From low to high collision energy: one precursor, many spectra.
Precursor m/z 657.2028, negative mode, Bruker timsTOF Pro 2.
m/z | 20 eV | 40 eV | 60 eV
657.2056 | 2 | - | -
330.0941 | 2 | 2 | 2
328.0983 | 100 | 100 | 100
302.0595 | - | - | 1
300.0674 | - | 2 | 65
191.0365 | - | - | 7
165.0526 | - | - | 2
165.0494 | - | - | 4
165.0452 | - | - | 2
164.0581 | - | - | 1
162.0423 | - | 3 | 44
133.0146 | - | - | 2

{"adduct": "[2M-H]-", "fragments": "162.0423 C6H4N5O-", "formula": "C16H16ClN5O", "smiles": "O=c1nc(NCC2(c3cccc(Cl)c3)CCC2)[nH]c2[nH]ncc12"}
